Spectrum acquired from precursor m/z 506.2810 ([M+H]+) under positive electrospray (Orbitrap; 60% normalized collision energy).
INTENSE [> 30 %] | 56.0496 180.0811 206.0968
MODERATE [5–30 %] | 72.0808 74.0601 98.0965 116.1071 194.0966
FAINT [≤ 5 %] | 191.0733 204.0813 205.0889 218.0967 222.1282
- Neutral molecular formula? C33H35N3O2
- Notes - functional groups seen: alcohol, secondary amine, benzene ring, indole
- SMILES: C(OC(Cn1c2ccccc2c2ccccc21)Cn1c2ccccc2c2ccccc21)C(O)CNC(C)C
